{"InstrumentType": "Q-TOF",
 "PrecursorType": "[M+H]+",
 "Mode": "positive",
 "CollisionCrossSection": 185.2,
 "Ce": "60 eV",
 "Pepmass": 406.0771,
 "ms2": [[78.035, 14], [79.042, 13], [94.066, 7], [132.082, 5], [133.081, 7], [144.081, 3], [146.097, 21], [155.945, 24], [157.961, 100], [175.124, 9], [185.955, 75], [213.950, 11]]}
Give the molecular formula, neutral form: C18H20BrN3O3
What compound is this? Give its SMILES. c1cc(=O)n(CC(=O)N2CCC(O)(Cc3ccncc3)CC2)cc1Br
